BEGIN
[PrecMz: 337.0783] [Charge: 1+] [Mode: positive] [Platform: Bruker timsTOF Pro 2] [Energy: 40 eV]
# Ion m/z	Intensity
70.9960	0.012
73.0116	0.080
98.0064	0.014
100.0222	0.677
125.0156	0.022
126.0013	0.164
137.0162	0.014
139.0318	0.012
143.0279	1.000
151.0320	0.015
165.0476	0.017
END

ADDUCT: [M+H]+
FORMULA: C16H17ClN2O2S
NAME: N-[4-(4-chlorophenyl)oxan-4-yl]-4-methyl-1,3-thiazole-5-carboxamide
SMILES: Cc1ncsc1C(=O)NC1(c2ccc(Cl)cc2)CCOCC1
